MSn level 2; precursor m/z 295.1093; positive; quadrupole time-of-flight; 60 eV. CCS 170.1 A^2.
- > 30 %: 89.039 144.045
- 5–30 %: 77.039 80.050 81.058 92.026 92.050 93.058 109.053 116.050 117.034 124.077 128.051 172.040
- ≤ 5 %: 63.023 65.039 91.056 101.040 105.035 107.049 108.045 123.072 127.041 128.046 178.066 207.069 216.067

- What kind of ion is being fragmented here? [M+H]+
- What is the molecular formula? C17H14N2O3
- Canonical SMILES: c1(OC)cccc(NC(=O)c2c[nH]c(=O)c3ccccc23)c1
